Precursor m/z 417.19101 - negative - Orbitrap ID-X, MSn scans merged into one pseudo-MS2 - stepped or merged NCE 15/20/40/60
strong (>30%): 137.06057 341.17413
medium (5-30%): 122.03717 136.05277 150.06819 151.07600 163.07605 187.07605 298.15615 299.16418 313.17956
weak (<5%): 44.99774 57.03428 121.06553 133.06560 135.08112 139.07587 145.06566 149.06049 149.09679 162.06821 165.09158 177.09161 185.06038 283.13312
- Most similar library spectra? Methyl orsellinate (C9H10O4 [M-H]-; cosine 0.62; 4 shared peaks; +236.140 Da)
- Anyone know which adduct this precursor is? [M+HCOO]-
- Possible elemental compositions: C14H32N2O7S (-0.6 ppm), C22H28O5 (-2.3 ppm), C13H27F3N6OS (+2.4 ppm), C16H34Cl2N2O3 (-4.9 ppm); 34 CHNOPSFCl formulas within 5 ppm
- what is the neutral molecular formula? C22H28O5
- If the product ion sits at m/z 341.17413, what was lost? C2H4O3
- Classification: Lipids and lipid-like molecules > Steroids and steroid derivatives > Hydroxysteroids
- Which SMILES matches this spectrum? CC1CC2C3CCC4=CC(=O)C=CC4(C)C3C(=O)CC2(C)C1(O)C(=O)CO
- State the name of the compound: meprednisone
